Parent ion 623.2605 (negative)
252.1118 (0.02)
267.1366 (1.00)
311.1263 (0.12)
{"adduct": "[2M-H]-", "formula": "C15H16N6O2", "fragments": "311.1263 C15H15N6O2-; 267.1366 C14H15N6-", "smiles": "CCn1nncc1C=Cc1cc(C(=O)O)c2c(C)nn(C)c2n1", "instrument": "Bruker timsTOF Pro 2", "collision_energy": "40 eV", "ccs": "237.6"}
